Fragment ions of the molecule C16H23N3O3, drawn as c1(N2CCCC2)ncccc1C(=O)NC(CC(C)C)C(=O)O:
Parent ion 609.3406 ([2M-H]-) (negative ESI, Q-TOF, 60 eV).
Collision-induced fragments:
(132.035,3)
(145.042,4) "C8H5N2O-"
(147.093,3) "C9H11N2-"
(163.124,4) "C10H15N2-"
(173.074,4) "C10H9N2O-"
(189.104,32) "C11H13N2O-"
(258.160,34) "C15H20N3O-"
(260.181,30)
(304.166,100) "C16H22N3O3-"
Ion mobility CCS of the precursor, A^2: 243.8
